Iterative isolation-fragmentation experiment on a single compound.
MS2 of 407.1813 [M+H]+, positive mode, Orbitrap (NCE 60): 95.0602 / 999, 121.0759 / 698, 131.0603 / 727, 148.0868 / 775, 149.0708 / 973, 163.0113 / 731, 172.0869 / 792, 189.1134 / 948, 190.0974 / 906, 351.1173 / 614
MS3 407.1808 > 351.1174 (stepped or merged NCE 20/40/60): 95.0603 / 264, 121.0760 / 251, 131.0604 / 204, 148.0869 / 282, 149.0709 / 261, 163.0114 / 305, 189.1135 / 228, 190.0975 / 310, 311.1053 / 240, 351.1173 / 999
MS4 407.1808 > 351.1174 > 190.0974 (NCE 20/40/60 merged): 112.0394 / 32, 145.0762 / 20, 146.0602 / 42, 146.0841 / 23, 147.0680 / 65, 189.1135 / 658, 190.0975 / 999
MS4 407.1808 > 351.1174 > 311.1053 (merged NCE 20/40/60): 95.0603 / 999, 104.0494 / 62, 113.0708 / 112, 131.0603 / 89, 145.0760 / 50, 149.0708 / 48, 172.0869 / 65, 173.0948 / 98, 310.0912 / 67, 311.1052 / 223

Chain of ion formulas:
C19H22F3N6O+ -(C4H8)-> C15H14F3N6O+ -(F2H2)-> C15H12FN6O+
FORMULA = C19H21F3N6O
SMILES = CC(C)(C)n1ncc(C(=O)Nc2ccc(-n3nc(C)cc3C)nc2)c1C(F)(F)F
